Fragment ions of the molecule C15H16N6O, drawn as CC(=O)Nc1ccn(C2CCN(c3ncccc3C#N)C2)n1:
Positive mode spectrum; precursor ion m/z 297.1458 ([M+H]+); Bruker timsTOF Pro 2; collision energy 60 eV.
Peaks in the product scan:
[
76.0186 12% <C5H2N+>
103.0298 100% <C6H3N2+>
130.0532 10% <C8H6N2+>
145.0763 11% <C9H9N2+>
155.0607 27% <C10H7N2+>
156.0593 12%
157.0644 15%
]
CCS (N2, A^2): 164.6
